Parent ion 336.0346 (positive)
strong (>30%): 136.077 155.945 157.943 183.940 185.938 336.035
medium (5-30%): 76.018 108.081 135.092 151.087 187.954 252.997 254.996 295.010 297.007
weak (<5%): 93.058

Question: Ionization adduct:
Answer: [M+H]+
Question: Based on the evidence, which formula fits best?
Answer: C14H14BrN3O2
Question: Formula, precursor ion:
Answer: C14H15BrN3O2+
Question: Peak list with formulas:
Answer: 252.997 C10H10BrN2O+, 183.940 C6H3BrNO+, 155.945 C5H3BrN+, 151.087 C8H11N2O+, 136.077 C8H10NO+, 135.092 C8H11N2+, 108.081 C7H10N+, 76.018 C5H2N+
Question: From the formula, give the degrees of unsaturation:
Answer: 9
Question: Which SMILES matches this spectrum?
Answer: Cc1cc(C2CCCN2C(=O)c2cncc(Br)c2)on1
Question: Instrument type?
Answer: Bruker timsTOF Pro 2
Question: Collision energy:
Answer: stepped 20/40/60 eV
Question: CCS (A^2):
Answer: 167.5
